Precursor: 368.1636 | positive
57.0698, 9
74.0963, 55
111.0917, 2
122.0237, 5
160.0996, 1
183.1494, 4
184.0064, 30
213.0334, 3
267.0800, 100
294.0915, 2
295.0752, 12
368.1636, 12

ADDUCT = [M+H]+
FORMULA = C17H25N3O4S
SMILES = n1cc(C(=O)N2CCC(C(=O)NCC(C)C)CC2)ccc1S(C)(=O)=O
INSTRUMENT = Orbitrap ID-X
COLLISION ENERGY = NCE 30
